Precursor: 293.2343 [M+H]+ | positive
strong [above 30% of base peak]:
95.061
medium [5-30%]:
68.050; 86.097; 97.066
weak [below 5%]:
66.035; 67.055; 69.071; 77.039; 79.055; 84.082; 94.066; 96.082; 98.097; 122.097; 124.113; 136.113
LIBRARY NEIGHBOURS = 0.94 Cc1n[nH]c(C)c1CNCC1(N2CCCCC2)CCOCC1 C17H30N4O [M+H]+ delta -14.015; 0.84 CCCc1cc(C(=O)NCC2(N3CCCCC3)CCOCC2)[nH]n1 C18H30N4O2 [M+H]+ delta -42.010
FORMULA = C16H28N4O
FRAGMENTS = 97.066 C6H9O+; 95.061 C5H7N2+; 86.097 C5H12N+; 79.055 C6H7+; 68.050 C4H6N+
SMILES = Cc1n[nH]cc1CNCC1(N2CCCCC2)CCOCC1
INSTRUMENT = Bruker timsTOF Pro 2
COLLISION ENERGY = 60 eV
CCS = 169.2
